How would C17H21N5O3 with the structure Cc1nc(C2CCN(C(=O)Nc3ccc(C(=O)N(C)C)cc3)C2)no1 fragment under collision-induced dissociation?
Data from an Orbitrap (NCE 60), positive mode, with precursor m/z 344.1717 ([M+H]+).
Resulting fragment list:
{"msms": [[146.024, 100], [95.061, 29], [68.050, 23], [72.045, 20], [108.056, 17], [43.018, 15], [96.045, 12], [84.056, 10], [97.040, 9], [56.013, 8], [138.067, 7], [90.034, 7], [112.087, 6], [191.083, 5], [54.034, 5], [136.040, 4]]}
